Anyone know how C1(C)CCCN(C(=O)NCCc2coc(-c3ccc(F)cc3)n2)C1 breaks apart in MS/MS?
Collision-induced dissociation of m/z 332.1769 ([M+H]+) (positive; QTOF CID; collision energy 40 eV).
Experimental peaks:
83.086 15
84.081 6
98.097 7
100.113 31
115.055 3
121.045 10
122.041 43
123.025 12
126.092 36
135.061 66
148.056 16
162.072 40
190.067 44
205.078 4
233.073 100
